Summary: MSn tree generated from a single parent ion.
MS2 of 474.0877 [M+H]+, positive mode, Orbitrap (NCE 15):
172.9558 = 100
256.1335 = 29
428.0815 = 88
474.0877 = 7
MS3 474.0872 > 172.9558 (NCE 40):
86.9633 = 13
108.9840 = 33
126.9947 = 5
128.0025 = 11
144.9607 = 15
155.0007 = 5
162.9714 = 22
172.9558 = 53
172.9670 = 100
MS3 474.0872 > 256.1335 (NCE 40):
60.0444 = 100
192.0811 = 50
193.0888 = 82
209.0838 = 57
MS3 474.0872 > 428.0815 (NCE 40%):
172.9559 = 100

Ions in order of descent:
C24H22Cl2NO5+ -(C17H19NO4)-> C7H3Cl2O+
C24H22Cl2NO5+ -(C8H4Cl2O3)-> C16H18NO2+
C24H22Cl2NO5+ -(CH2O2)-> C23H20Cl2NO3+
FORMULA	C24H21Cl2NO5
CLASS	Organic acids and derivatives > Carboxylic acids and derivatives > Amino acids, peptides, and analogues
SMILES	COc1cccc(OC)c1-c1ccc(CC(NC(=O)c2c(Cl)cccc2Cl)C(=O)O)cc1
